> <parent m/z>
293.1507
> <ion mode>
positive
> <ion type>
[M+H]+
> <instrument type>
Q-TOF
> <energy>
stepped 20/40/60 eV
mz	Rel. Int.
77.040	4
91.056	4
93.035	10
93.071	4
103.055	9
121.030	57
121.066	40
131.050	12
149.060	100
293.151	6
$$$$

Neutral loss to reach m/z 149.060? C6H12N2O2. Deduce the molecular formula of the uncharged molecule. C15H20N2O4. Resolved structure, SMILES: CCOc1ccccc1C(=O)N1CCOC(C(=O)NC)C1.
